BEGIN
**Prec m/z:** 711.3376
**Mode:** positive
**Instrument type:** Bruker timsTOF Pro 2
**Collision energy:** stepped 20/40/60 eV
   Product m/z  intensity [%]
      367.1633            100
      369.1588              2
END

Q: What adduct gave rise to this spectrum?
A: [2M+Na]+
Q: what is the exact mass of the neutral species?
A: 344.1736
Q: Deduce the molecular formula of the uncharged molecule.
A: C19H24N2O4
Q: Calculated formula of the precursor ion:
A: C38H48N4NaO8+
Q: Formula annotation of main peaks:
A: 367.1633 C19H24N2NaO4+
